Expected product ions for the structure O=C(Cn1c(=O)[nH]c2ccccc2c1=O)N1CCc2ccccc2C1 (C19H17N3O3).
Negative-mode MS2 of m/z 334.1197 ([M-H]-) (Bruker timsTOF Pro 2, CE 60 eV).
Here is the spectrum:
DOMINANT (> 30 %) | 157.040 [C9H5N2O-]
INTERMEDIATE (5–30 %) | 156.033 [C9H4N2O-]; 145.041 [C8H5N2O-]
MINOR (≤ 5 %) | 161.036 [C8H5N2O2-]; 130.065 [C9H8N-]; 118.029; 102.034 [C7H4N-]
CCS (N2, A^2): 174.7
